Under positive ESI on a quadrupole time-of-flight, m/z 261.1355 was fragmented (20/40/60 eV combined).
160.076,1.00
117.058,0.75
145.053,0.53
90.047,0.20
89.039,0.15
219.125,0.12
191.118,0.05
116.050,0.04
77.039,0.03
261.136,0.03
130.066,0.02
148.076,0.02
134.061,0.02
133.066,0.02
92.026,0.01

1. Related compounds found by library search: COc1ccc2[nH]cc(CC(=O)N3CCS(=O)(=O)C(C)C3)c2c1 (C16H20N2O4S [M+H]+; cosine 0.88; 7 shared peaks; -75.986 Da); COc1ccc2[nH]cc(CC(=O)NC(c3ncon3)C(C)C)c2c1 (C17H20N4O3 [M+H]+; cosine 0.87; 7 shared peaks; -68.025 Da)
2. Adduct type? [M+H]+
3. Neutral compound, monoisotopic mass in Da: 260.1273
4. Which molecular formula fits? C13H16N4O2
5. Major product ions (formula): 219.125 C11H15N4O+; 90.047 C7H6+; 89.039 C7H5+
6. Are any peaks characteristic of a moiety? 77.039 = phenyl
7. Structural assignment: COc1ccc(-n2cc(CN(C)C(C)=O)nn2)cc1
